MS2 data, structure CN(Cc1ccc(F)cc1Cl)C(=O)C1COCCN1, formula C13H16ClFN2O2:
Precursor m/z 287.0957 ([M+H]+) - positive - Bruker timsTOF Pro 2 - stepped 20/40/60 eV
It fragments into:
30-100%:
86.0608 [C4H8NO+], 143.0066 [C7H5ClF+], 174.0487 [C8H10ClFN+]
5-30%:
228.0598 [C11H12ClFNO+], 287.0964 [C13H17ClFN2O2+]
0-5%:
107.0298 [C7H4F+], 108.0376 [C7H5F+]
CCS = 163.4
